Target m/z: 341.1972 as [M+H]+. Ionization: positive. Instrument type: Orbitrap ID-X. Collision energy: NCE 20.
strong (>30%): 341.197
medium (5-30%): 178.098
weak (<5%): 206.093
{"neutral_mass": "340.1899", "formula": "C19H24N4O2", "name": "1-(6-OXO-1,6-DIHYDROPYRIDAZIN-4-YL)-N-[3-(PROPAN-2-YL)PHENYL]PIPERIDINE-3-CARBOXAMIDE", "smiles": "CC(C)c1cccc(NC(=O)C2CCCN(c3cn[nH]c(=O)c3)C2)c1"}
